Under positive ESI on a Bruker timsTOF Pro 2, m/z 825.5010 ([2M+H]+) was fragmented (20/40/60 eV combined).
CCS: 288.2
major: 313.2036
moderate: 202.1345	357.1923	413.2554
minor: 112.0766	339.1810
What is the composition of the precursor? C46H65N8O6+
Can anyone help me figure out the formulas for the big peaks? 413.2554 C23H33N4O3+, 313.2036 C18H25N4O+, 202.1345 C12H16N3+
Interpret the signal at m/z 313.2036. C18H25N4O+
So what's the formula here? C23H32N4O3
Output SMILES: CC(C)(C)OC(=O)N1CCC(C(=O)N2CCC(c3c[nH]c4ncccc34)CC2)CC1
